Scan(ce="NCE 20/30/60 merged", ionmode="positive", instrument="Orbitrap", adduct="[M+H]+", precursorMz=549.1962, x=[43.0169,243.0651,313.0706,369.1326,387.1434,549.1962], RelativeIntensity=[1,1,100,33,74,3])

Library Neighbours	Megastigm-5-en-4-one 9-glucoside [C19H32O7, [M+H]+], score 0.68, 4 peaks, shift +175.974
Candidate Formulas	C26H34Cl2N6OS (-0.5 ppm), C27H32O12 (-0.8 ppm), C23H29ClN8O6 (-1.7 ppm), C24H32N6O5S2 (+2.5 ppm); 280 CHNOPSFCl formulas within 5 ppm
Formula	C27H32O12
Fragments	387.1434 C21H23O7+; 369.1326 C21H21O6+; 313.0706 C17H13O6+
Neutral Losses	C6H10O5 (an anhydrohexose) to 387.1434, C6H12O6 (a hexose) to 369.1326
Smiles	COc1ccc(-c2oc3c(CCC(C)(C)O)c(OC4OC(CO)C(O)C(O)C4O)cc(O)c3c(=O)c2O)cc1
Name	Maohuoside A
